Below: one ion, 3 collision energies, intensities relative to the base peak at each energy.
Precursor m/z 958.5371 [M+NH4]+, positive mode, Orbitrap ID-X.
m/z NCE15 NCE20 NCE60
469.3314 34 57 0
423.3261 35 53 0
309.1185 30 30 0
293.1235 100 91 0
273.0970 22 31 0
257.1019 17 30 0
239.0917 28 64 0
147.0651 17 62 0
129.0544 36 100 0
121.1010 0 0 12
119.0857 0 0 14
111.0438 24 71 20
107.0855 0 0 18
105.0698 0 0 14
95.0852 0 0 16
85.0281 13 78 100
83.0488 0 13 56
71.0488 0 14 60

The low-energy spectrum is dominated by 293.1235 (C12H21O8+), the high-energy spectrum by 85.0281 (C4H5O2+).
{"formula": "C48H76O18", "class": "Terpene glycosides", "smiles": "CC1CCC2(C(=O)O)CCC3(C(=O)O)C(=CCC4C5(C)CCC(OC6OC(CO)C(O)C(OC7OC(C)C(OC8OC(C)C(O)C(O)C8O)C(O)C7O)C6O)C(C)(C)C5CCC43C)C2C1C"}
